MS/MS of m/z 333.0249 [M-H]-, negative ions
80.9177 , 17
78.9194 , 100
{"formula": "C15H15BrN2O2", "diagnostic_ions": "78.9194 = bromide", "rdbe": "9", "smiles": "Cc1noc(C2CC2)c1NC(=O)c1cccc(Br)c1C", "instrument": "Bruker timsTOF Pro 2", "collision_energy": "40 eV", "ccs": "170.7"}
